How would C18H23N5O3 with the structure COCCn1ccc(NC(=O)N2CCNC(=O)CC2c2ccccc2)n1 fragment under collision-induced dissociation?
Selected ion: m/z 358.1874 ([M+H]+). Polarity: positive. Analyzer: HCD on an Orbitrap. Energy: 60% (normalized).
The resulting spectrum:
136.050 999 C6H6N3O+
131.049 892 C9H7O+
59.049 545 C3H7O+
103.054 502 C8H7+
174.091 416 C11H12NO+
110.071 344 C5H8N3+
168.077 314 C7H10N3O2+
44.049 190 C2H6N+
